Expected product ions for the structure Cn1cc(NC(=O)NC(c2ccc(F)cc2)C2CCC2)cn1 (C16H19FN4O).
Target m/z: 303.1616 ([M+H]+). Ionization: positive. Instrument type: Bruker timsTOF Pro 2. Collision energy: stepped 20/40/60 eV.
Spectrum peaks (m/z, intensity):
69.045 4 C3H5N2+
81.045 6 C4H5N2+
82.052 3 C4H6N2+
83.030 7
96.056 3 C4H6N3+
97.040 3
98.072 3 C4H8N3+
109.046 100 C7H6F+
124.051 83 C5H6N3O+
141.078 10 C5H9N4O+
163.093 25 C11H12F+
303.162 38 C16H20FN4O+
